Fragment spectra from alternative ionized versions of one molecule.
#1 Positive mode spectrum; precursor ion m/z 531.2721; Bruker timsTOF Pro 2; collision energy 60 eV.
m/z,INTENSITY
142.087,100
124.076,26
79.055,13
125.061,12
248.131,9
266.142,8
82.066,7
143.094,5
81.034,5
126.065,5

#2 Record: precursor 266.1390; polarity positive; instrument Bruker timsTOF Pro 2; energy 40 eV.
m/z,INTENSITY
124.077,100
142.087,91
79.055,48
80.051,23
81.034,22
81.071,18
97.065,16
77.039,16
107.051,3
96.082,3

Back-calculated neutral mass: 265.1324 from 531.2721 as [2M+H]+; 265.1317 from 266.1390 as [M+H]+.
FORMULA: C14H19NO4
FRAGMENTS: from the [M+H]+ precursor, 142.087 C7H12NO2+; 124.077 C7H10NO+; 81.034 C5H5O+; 80.051 C5H6N+; 79.055 C6H7+
SMILES: C(=O)(C1CC2CCC1O2)N1C2CCC1C(C(=O)O)C2
